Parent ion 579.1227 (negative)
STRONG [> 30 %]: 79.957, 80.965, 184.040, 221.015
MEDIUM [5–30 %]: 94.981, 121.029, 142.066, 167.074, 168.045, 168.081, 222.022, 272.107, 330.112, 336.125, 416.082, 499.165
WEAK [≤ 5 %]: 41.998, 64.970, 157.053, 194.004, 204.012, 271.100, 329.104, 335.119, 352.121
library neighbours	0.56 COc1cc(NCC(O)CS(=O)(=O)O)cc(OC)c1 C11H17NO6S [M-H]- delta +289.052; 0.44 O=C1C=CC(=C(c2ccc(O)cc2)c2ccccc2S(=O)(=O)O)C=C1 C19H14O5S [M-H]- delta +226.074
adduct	[M-H]-
neutral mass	580.1304
formula	C32H24N2O7S
fragments	221.015 C10H7NO3S-, 168.045 C11H6NO-, 121.029 C7H5O2-, 80.965 HO3S-, 79.957 O3S-
smiles	COC(=O)c1ccc(C(=O)Nc2ccc(-c3ccc(C(=O)Nc4cccc5cccc(S(=O)(=O)O)c45)cc3)cc2)cc1
name	DRI-C21045
instrument	Orbitrap ID-X
collision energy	NCE 60
